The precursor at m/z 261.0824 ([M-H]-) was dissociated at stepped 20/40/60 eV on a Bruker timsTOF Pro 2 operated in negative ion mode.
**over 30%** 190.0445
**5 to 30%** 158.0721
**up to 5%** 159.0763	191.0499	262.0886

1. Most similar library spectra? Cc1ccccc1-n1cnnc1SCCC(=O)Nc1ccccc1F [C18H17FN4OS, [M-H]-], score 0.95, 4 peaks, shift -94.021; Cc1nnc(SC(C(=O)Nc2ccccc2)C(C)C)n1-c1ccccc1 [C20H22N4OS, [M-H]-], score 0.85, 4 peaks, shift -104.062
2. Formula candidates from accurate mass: C7H17F2N2O4P (+1.1 ppm), C7H9F3N8 (-2.1 ppm), C12H14N4OS (+3.2 ppm), C9H12F2N4O3 (+7.4 ppm); 25 CHNOPSFCl formulas within 10 ppm
3. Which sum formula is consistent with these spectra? C12H14N4OS
4. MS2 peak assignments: 190.0445 C9H8N3S-, 158.0721 C9H8N3-
5. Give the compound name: 3-{[5-(4-methylphenyl)-4H-1,2,4-triazol-3-yl]sulfanyl}propanamide
6. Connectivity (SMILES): Cc1ccc(-c2nnc(SCCC(N)=O)[nH]2)cc1
